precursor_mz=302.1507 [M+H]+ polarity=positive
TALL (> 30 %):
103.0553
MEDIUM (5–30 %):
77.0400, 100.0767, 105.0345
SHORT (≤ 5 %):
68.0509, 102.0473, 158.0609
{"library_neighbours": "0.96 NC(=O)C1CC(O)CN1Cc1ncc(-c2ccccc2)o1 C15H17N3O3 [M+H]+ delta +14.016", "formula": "C16H19N3O3", "smiles": "COC1CC(C(N)=O)N(Cc2ncc(-c3ccccc3)o2)C1", "name": "(2S,4S)-4-methoxy-1-[(5-phenyl-1,3-oxazol-2-yl)methyl]pyrrolidine-2-carboxamide", "instrument": "Bruker timsTOF Pro 2", "collision_energy": "60 eV", "ccs": "171.9"}
